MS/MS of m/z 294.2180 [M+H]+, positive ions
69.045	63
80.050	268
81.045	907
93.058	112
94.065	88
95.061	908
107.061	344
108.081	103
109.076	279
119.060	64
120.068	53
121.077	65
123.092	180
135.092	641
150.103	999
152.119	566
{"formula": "C16H27N3O2", "fragments": "150.103 C8H12N3+, 95.061 C5H7N2+, 81.045 C4H5N2+", "groups": "amide, alcohol, piperidine, pyrazole", "smiles": "CC(C)(C)CC(O)CC(=O)N1CCC(c2ccn[nH]2)CC1", "instrument": "Bruker timsTOF Pro 2", "collision_energy": "60 eV", "ccs": "176.4"}
